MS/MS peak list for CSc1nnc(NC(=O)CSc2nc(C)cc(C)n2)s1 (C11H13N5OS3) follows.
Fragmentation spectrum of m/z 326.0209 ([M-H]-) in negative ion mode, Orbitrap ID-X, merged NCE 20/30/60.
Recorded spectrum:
57.9751 <23> = CNS-, 139.0327 <7> = C6H7N2S-, 145.9847 <4> = C3H4N3S2-, 147.0668 <100>, 162.9456 <8>, 179.0275 <4> = C8H7N2OS-, 208.0251 <2>, 221.0493 <20>, 252.0375 <56> = C9H10N5S2-, 278.0167 <2> = C10H8N5OS2-, 326.0202 <14> = C11H12N5OS3-
